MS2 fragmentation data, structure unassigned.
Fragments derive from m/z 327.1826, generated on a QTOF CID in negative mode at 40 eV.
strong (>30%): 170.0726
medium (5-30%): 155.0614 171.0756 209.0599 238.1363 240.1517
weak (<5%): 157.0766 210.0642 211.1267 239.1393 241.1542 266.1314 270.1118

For [M-H]- the neutral molecule weighs 327.1826 + 1.0073 = 328.1899.
10 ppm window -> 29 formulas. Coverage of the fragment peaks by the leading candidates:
C18H24N4O2 -0.2 ppm, 94%
C9H26FN8O2P -0.5 ppm, 85%
C16H29N2O3P -5.2 ppm, 80%
C17H29ClN2O2 -5.7 ppm, 76%
C18H24N4O2 accounts for the largest share of fragment intensity and is selected (-0.2 ppm, RDBE 9).
Observed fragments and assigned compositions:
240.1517 C15H18N3-, loss of C3H5NO2
238.1363 C15H16N3-, loss of C3H7NO2
170.0726 C10H8N3-, loss of C8H15NO2
155.0614 C10H7N2-, loss of C8H16N2O2
For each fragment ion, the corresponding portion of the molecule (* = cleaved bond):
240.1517 *C(CC(C)C)Nc1ccnc(-c2ccccc2)n1
238.1363 *C(CC(C)C)Nc1ccnc(-c2ccccc2)n1
170.0726 *Nc1ccnc(-c2ccccc2)n1
155.0614 *c1ccnc(-c2ccccc2)n1
Candidate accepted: CC(C)CC(Nc1ccnc(-c2ccccc2)n1)C(=O)NCCO, C18H24N4O2.
